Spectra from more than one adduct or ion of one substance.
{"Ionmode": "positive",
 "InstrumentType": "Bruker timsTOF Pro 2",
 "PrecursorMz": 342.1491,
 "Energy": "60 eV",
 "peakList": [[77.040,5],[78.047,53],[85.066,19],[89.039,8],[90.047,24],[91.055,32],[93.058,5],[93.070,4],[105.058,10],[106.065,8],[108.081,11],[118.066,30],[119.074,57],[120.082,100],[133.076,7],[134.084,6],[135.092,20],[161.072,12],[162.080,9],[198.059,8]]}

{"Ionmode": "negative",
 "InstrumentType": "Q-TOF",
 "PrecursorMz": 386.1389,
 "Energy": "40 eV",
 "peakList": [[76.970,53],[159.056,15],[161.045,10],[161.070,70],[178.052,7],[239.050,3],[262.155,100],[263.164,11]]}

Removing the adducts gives 341.1418 from 342.1491 as [M+H]+; 341.1407 from 386.1389 as [M+HCOO]-.
{"formula": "C15H23N3O4S", "fragments": "from the [M+H]+ precursor, 120.082 C8H10N+, 119.074 C8H9N+, 118.066 C8H8N+, 91.055 C7H7+, 78.047 C6H6+", "smiles": "CN(c1cccc(CNC(=O)NC2(C)CCOC2)c1)S(C)(=O)=O"}
